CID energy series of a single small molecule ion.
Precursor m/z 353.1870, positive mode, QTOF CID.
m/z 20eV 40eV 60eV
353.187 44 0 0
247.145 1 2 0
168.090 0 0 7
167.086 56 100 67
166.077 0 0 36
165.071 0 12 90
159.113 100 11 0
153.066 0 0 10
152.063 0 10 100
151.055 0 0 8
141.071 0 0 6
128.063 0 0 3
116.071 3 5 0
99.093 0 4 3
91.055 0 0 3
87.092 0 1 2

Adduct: [M+H]+
Fragments: 167.086 C13H11+, 165.071 C13H9+, 159.113 C7H15N2O2+
Formula: C21H24N2O3
Smiles: COCC(=O)N1CCN(C(=O)C(c2ccccc2)c2ccccc2)CC1
